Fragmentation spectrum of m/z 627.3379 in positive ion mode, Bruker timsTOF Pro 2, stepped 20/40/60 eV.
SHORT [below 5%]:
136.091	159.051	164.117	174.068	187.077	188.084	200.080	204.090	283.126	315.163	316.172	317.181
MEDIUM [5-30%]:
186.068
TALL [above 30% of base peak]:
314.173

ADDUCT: [2M+H]+
FORMULA: C15H19N7O
PRECURSOR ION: C30H39N14O2+
FRAGMENTS: 314.173 C15H20N7O+; 200.080 C11H10N3O+; 188.084 C10H10N3O+; 186.068 C10H8N3O+; 164.117 C9H14N3+
NAME: 4-[(4-methyl-4H-1,2,4-triazol-3-yl)methyl]-1-{3-methyl-[1,2]oxazolo[5,4-d]pyrimidin-4-yl}piperidine
SMILES: c1nnc(CC2CCN(c3ncnc4onc(C)c34)CC2)n1C
